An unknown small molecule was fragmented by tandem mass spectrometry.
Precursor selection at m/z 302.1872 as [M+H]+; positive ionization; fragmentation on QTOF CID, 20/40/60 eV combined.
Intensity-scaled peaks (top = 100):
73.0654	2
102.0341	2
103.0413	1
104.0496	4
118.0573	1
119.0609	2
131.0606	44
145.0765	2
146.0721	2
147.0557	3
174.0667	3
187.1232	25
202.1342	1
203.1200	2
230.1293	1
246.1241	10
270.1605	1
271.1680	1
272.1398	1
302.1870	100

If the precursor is [M+H]+, then M = 302.1872 - 1.0073 = 301.1799 Da.
10 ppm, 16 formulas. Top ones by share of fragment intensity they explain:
C8H25FN7O2P +2.6 ppm, 46%
C17H23N3O2 +3.0 ppm, 93%
C10H20FN9O +8.1 ppm, 32%
Since C17H23N3O2 explains more fragment intensity than any rival, it was chosen (+3.0 ppm, RDBE 8).
Peak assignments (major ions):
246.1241 C13H16N3O2+, loss of C4H8
174.0667 C9H8N3O+, loss of C8H16O
147.0557 C8H7N2O+, loss of C9H17NO
104.0496 C7H6N+, loss of C10H18N2O2
Cleavage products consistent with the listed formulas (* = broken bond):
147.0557 *c1ccc(-c2noc(*)n2)cc1
This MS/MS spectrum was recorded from COC(C)(C)c1nc(-c2ccc(N3CCCCC3)cc2)no1, which has the formula C17H23N3O2.
